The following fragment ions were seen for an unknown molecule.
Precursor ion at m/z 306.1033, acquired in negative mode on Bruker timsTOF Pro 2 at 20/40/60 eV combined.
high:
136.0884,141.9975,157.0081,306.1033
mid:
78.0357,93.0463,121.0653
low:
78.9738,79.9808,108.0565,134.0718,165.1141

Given [M-H]-, one obtains M = 306.1033 + 1.0073 = 307.1106 Da.
Filtering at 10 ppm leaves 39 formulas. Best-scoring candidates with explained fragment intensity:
C13H17N5O2S +0.9 ppm, 100%
C11H19FN3O4P +2.8 ppm, 100%
C14H18N3O3P +6.5 ppm, 100%
NOTE: C13H17N5O2S and C14H18N3O3P tie on coverage -> reporting C13H17N5O2S (+0.9 ppm, RDBE 8)
Explaining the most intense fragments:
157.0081 C5H5N2O2S-, loss of C8H11N3
141.9975 C5H4NO2S-, loss of C8H12N4
136.0884 C7H10N3-, loss of C6H6N2O2S
93.0463 C5H5N2-, loss of C8H11N3O2S
78.0357 C5H4N-, loss of C8H12N4O2S
These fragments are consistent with 3-{[4-(5-methyl-1H-1,2,4-triazol-3-yl)piperidin-1-yl]sulfonyl}pyridine, C13H17N5O2S (O=S(=O)(c1cccnc1)N1CCC(c2n[nH]c(C)n2)CC1).
